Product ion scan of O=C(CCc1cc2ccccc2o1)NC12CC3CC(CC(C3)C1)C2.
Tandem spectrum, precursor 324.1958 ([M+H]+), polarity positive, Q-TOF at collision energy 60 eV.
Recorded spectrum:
strong (>30%): 135.118 [C10H15+] 107.086 [C8H11+] 93.071 [C7H9+] 79.055 [C6H7+]
medium (5-30%): 91.055 [C7H7+] 81.071 [C6H9+] 77.039 [C6H5+]
weak (<5%): 105.071 [C8H9+]
CCS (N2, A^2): 178.8
